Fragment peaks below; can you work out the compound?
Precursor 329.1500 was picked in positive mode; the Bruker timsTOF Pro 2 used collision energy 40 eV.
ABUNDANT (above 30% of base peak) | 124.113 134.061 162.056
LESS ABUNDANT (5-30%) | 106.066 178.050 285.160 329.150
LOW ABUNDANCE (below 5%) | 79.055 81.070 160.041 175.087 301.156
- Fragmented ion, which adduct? [M+H]+
- Losses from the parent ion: CO (carbon monoxide) to 301.156, CO2 (carbon dioxide) to 285.160
- Elemental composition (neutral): C18H20N2O4
- List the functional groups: carboxylic acid, amide, pyridine, pyrrolidine, furan
- Give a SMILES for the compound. Cc1ccc2oc(C(=O)N3C(C(=O)O)CC4CCCCC43)cc2n1
